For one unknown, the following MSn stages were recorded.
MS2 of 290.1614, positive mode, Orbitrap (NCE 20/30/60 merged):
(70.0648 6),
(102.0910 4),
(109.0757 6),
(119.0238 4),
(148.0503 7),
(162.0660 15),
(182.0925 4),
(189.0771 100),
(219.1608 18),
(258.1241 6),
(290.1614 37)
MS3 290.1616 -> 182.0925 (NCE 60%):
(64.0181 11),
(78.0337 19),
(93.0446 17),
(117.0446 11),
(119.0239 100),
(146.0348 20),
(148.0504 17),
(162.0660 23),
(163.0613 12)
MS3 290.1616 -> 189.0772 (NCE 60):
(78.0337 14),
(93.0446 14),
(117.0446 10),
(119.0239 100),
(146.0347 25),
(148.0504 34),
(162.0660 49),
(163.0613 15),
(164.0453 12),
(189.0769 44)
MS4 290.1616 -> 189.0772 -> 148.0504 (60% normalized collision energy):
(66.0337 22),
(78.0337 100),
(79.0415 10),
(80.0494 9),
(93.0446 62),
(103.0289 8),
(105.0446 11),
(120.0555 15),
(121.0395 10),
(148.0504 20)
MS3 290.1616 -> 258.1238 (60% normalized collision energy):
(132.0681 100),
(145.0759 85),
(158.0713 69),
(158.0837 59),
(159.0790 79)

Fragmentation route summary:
C14H20N5O2+ -(C5H11NO)-> C9H9N4O+ -(C2H3N)-> C7H6N3O+
C14H20N5O2+ -(H4N2)-> C14H16N3O2+
- Ionization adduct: [M+H]+
- Formula: C14H19N5O2
- What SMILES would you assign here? C(CN1CCN(c2nccc3c(=O)[nH]cnc23)CC1)OC
